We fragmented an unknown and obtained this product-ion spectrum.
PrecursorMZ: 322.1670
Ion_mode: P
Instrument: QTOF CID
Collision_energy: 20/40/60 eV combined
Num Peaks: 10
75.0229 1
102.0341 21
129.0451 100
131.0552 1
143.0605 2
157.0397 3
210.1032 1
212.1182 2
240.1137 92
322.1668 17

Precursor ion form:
[M+H]+
Computed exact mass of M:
321.1590
What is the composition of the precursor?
C18H20N5O+
Dominant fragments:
240.1137 C14H14N3O+, 129.0451 C8H5N2+, 102.0341 C7H4N+
State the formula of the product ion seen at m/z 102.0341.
C7H4N+
The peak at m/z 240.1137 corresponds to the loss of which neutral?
C4H6N2
Give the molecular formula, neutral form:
C18H19N5O
From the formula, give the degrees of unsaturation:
12
Functional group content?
amide, benzene ring, pyrrolidine, pyrazole
Proposed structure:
Cc1cnn(CC2CCCN2C(=O)c2cnc3ccccc3n2)c1
Known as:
2-{2-[(4-methyl-1H-pyrazol-1-yl)methyl]pyrrolidine-1-carbonyl}quinoxaline
